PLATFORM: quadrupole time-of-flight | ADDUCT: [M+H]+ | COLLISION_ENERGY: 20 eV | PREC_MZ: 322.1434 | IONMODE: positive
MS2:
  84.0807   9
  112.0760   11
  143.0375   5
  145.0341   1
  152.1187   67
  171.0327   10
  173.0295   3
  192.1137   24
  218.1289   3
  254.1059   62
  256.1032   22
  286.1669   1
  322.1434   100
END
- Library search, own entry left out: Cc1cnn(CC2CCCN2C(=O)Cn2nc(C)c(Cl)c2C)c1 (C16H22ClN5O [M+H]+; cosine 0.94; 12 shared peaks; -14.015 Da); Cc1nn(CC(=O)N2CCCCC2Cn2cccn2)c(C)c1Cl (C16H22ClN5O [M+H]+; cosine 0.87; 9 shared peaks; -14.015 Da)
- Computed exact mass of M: 321.1356
- Formula: C15H20ClN5O
- Structure, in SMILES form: Cc1nn(CC(=O)N2CCCC2Cn2cccn2)c(C)c1Cl
